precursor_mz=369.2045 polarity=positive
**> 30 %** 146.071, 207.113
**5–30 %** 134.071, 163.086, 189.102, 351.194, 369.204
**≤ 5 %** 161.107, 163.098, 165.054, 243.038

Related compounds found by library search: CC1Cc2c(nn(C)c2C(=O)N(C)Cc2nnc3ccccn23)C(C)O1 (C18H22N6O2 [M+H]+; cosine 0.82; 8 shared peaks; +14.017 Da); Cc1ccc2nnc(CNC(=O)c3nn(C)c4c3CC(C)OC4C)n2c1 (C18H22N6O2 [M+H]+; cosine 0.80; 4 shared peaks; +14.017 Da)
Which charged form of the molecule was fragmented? [M+H]+
Formula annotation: C19H24N6O2
Top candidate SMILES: CCn1nc2c(c1C(=O)NCc1nnc3ccc(C)cn13)CC(C)OC2C
Which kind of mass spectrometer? Orbitrap ID-X
Which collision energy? 30% (normalized)
